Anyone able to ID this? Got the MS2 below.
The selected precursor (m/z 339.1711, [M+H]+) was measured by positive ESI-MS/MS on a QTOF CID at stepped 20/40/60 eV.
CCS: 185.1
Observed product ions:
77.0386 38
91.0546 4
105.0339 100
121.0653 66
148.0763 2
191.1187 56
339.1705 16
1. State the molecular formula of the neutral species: C20H22N2O3
2. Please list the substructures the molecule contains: amide; methoxy; benzene ring; piperazine
3. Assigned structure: COc1ccc(CC(=O)N2CCN(C(=O)c3ccccc3)CC2)cc1
